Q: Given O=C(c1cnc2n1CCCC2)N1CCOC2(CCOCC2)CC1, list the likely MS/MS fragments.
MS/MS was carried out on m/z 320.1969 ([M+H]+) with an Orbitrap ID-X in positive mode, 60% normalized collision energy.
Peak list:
# Dominant [> 30 %]
56.0495 / 100.0393 / 123.0917 / 149.0710 / 167.0817 / 290.1868 / 320.1972
# Intermediate [5–30 %]
74.0600 / 79.0542 / 81.0699 / 88.0393 / 122.0839 / 136.0996 / 151.0868 / 164.1184 / 210.1240
